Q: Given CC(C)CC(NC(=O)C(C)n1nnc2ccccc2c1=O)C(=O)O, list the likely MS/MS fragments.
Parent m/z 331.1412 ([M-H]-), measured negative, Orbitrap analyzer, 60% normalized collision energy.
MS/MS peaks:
m/z: 40.0187; Int: 3 / m/z: 41.9980; Int: 100 / m/z: 66.0342; Int: 29 / m/z: 68.0498; Int: 10 / m/z: 82.0654; Int: 36 / m/z: 84.0811; Int: 13 / m/z: 90.0341; Int: 23 / m/z: 113.0599; Int: 3 / m/z: 115.0419; Int: 3 / m/z: 118.0289; Int: 17 / m/z: 119.0493; Int: 8 / m/z: 120.0445; Int: 7 / m/z: 130.0652; Int: 13 / m/z: 130.0863; Int: 15 / m/z: 131.0366; Int: 58 / m/z: 132.0319; Int: 4 / m/z: 144.0443; Int: 5 / m/z: 146.0348; Int: 14 / m/z: 146.0601; Int: 10 / m/z: 174.0548; Int: 6
